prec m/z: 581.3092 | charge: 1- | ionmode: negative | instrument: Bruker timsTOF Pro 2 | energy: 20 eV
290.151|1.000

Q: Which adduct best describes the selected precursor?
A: [2M-H]-
Q: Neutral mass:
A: 291.1583
Q: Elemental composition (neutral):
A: C15H21N3O3
Q: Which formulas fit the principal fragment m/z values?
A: 290.151 C15H20N3O3-
